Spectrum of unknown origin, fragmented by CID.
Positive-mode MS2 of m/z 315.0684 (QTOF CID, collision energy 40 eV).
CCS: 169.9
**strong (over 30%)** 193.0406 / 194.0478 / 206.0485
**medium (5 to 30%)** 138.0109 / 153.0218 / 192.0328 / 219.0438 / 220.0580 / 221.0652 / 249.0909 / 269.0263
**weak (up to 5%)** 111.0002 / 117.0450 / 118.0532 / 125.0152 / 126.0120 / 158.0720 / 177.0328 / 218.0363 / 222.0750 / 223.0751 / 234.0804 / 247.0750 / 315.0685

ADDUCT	[M+H]+
FORMULA	C12H15ClN4O2S
SMILES	C(CNS(=O)(=O)CC)c1nc(-c2ccc(Cl)cc2)n[nH]1
